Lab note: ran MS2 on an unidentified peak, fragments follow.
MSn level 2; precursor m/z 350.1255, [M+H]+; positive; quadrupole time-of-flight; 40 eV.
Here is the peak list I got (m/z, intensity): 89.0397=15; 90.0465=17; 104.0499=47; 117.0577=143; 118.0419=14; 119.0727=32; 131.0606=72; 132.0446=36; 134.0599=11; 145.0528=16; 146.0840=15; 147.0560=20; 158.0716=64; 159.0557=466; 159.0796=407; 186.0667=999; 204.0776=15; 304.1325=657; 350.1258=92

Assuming [M+H]+, subtracting the adduct gives 350.1255 - 1.0073 = 349.1182 Da for the neutral.
77 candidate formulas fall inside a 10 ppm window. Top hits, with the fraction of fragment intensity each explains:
C15H16FN5O4 -1.2 ppm, 77%
C18H15N5O3 +2.1 ppm, 98%
C12H16N9O2P +5.1 ppm, 98%
Tied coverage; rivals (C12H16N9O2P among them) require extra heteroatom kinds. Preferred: C18H15N5O3, +2.1 ppm, RDBE 14.
Reading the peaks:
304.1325 C18H16N4O+, loss of a nitro radical (NO2)
186.0667 C10H8N3O+, loss of C8H8N2O2
159.0557 C9H7N2O+, loss of C9H9N3O2
158.0716 C9H8N3+, loss of C9H8N2O3
132.0446 C8H6NO+, loss of C10H10N4O2
131.0606 C8H7N2+, loss of C10H9N3O3
119.0727 C8H9N+, loss of C10H7N4O3
117.0577 C8H7N+, loss of C10H9N4O3
104.0499 C7H6N+, loss of C11H10N4O3
Likely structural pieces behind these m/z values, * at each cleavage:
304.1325 *c1ccc2c(c1)CCN2C(=O)c1ccc(-n2cncn2)c(C)c1
186.0667 *C(=O)c1ccc(-n2cncn2)c(C)c1
158.0716 *c1ccc(-n2cncn2)c(C)c1
119.0727 *c1ccc2c(c1)CCN2*
Compound: Cc1cc(C(=O)N2CCc3cc([N+](=O)[O-])ccc32)ccc1-n1cncn1; Formula: C18H15N5O3
